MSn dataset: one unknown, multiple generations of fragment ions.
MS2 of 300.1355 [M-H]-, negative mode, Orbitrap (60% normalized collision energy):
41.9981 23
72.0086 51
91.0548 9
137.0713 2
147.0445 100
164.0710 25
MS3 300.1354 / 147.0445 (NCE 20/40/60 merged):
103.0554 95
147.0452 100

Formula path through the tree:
C16H18N3O3-, minus C7H11N3O gives C9H7O2-
Molecular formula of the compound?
C16H19N3O3
Which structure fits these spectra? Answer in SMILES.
Cc1n[nH]c(C)c1CC(=O)NC(Cc1ccccc1)C(=O)O
